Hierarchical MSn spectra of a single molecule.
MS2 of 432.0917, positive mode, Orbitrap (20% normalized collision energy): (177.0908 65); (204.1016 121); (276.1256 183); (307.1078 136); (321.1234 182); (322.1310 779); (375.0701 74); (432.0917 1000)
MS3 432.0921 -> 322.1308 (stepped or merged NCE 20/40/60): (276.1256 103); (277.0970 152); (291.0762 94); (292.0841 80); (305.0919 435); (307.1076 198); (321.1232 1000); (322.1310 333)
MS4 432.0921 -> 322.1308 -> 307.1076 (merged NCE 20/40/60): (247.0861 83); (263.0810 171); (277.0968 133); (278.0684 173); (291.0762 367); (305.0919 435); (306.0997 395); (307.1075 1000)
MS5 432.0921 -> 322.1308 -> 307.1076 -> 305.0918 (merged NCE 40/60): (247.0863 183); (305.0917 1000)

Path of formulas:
C20H23BrN3O3+ -(CH5BrN)-> C19H18N2O3+ -(CH3)-> C18H15N2O3+ -(H2)-> C18H13N2O3+
{"adduct": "[M+H]+", "formula": "C20H22BrN3O3", "smiles": "CNC(=O)N1N=C(c2ccc(Br)cc2)c2cc(OC)c(OC)cc2CC1C"}
